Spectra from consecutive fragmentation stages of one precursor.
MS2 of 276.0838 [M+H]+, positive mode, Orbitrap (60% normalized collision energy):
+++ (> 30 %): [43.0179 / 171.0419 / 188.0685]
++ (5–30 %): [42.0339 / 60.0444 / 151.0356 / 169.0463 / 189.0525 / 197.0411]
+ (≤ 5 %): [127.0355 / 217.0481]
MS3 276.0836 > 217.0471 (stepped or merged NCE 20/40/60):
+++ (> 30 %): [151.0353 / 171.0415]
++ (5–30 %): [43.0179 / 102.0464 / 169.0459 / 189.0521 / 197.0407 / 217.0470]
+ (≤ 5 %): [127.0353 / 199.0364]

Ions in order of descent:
C12H13F3NO3+ -(C2H5NO)-> C10H8F3O2+
Molecular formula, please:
C12H12F3NO3
Compound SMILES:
CC(=O)NC(C)(C(=O)O)c1cccc(C(F)(F)F)c1
